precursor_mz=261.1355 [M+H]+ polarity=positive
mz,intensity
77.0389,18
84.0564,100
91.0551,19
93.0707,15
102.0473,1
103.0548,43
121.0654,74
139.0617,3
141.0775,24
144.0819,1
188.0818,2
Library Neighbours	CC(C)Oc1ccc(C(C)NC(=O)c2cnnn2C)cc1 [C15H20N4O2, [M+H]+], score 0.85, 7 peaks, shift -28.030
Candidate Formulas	C13H16N4O2 (+3.5 ppm), C12H21ClN2O2 (-3.6 ppm), C12H20O6 (+8.6 ppm), C10H20N4O2S (-9.5 ppm); 12 CHNOPSFCl formulas within 10 ppm
Formula	C13H16N4O2
Fragments	121.0654 C8H9O+, 103.0548 C8H7+, 84.0564 C3H6N3+
Smiles	CC(c1cccc(O)c1)N(C)C(=O)c1cnnn1C
Instrument	Bruker timsTOF Pro 2
Collision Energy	40 eV
